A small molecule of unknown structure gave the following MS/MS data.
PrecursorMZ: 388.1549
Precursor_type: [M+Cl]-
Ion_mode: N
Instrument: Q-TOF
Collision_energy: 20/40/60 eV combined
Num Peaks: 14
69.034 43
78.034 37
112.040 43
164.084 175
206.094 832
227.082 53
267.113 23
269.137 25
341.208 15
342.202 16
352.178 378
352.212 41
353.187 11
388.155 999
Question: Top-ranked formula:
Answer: C19H23N5O2
Question: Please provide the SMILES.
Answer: Cn1cc(CNC(=O)C2CCC(=O)N(C3CC3)C2c2ccncc2)cn1
Question: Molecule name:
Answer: (2S,3S)-1-cyclopropyl-N-[(1-methyl-1H-pyrazol-4-yl)methyl]-6-oxo-2-(pyridin-4-yl)piperidine-3-carboxamide
